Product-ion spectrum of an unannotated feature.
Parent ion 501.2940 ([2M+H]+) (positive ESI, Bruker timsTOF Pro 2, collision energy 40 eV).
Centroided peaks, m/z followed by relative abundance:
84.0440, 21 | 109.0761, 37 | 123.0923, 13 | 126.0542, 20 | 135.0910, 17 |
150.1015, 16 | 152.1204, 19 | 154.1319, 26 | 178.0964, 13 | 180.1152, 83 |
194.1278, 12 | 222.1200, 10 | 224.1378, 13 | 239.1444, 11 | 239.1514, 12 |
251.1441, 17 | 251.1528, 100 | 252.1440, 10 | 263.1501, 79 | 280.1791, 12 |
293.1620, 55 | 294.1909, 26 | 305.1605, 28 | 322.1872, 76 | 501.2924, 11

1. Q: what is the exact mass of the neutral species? 250.1430
2. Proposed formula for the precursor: C24H37N8O4+
3. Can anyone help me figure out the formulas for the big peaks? 180.1152 C9H14N3O+, 152.1204 C8H14N3+, 135.0910 C8H11N2+, 109.0761 C6H9N2+, 84.0440 C4H6NO+
4. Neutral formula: C12H18N4O2
5. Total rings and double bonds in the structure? 6
6. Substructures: amide; alcohol; secondary amine; pyrazole
7. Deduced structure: Cn1ncc2c1CCCN(C(=O)C1(O)CNC1)C2
